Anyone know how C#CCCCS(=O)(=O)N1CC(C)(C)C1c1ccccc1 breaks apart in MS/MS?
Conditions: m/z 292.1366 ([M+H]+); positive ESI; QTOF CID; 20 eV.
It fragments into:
118.066:44[C8H8N+] 145.102:100[C11H13+] 155.086:33 169.102:67 183.117:56 209.133:86 211.148:61 292.137:32[C16H22NO2S+]
Ion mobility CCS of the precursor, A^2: 166.4
